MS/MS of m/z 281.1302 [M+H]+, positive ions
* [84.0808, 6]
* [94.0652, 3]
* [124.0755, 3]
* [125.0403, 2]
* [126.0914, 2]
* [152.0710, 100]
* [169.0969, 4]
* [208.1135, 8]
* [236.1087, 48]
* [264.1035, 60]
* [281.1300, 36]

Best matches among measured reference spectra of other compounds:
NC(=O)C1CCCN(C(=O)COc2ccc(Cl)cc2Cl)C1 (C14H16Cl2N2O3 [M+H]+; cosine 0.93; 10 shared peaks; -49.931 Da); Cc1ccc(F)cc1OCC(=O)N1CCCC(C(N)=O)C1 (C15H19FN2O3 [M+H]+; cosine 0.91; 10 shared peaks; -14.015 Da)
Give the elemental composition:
C14H17FN2O3
What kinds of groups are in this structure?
amide, benzene ring, piperidine, aryl fluoride
Structure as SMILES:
NC(=O)C1CCCN(C(=O)COc2ccccc2F)C1
Instrument:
Bruker timsTOF Pro 2
CE:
20 eV
Collision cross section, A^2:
160.8
